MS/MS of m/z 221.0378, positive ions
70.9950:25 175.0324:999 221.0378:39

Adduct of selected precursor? [M+H]+
Elemental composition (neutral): C10H8N2O2S
What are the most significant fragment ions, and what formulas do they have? 175.0324 C9H7N2S+
Elucidated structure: O=C(O)Cc1csc(-c2ccccn2)n1
MS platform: Orbitrap ID-X
CE: 30% (normalized)
